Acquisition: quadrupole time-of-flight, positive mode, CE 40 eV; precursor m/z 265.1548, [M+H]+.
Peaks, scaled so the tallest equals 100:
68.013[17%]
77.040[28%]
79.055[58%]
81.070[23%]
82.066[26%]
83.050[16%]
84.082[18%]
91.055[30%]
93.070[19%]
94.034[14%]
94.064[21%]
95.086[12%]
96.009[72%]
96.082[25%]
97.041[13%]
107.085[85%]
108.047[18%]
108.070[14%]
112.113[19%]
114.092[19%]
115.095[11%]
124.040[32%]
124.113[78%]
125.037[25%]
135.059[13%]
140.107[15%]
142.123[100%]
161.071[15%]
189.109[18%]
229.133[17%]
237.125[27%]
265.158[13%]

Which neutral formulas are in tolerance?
C14H20N2O3 (+0.5 ppm), C12H22F2N2S (+1.3 ppm), C7H20N8OS (-2.1 ppm), C13H25ClO3 (-6.4 ppm), C14H20F4 (-9.8 ppm); 13 CHNOPSFCl formulas within 10 ppm
MolecularFormula:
C14H20N2O3
Annotated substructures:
amide; piperidine
Identify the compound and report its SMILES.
CCc1nocc1C(=O)N1CCCCC12CCOC2
